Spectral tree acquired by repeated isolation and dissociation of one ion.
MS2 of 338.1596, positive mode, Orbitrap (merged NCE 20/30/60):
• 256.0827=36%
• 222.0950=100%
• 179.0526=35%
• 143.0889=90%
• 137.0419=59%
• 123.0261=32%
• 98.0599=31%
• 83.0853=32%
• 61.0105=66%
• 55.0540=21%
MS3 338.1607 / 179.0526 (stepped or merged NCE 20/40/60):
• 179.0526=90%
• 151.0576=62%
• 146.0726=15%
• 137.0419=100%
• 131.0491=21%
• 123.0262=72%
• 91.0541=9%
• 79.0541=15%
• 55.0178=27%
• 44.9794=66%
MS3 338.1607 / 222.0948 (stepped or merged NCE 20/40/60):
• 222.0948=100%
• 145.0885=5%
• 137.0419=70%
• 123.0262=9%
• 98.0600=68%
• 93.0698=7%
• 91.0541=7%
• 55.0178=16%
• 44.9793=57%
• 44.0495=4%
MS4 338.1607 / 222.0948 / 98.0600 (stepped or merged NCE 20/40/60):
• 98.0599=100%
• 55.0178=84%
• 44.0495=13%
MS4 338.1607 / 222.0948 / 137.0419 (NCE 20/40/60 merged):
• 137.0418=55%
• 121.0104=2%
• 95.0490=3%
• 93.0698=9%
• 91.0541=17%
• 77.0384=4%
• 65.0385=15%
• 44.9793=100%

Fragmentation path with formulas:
C18H28NOS2+, minus C8H17NS gives C10H11OS+
C18H28NOS2+, minus C6H12S gives C12H16NOS+, minus C7H8S gives C5H8NO+
C18H28NOS2+, minus C6H12S gives C12H16NOS+, minus C4H7NO gives C8H9S+
Fragmented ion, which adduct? [M+H]+. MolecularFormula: C18H27NOS2. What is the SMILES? Cc1ccc(SCCC(=O)NCCSC2CCCCC2)cc1.
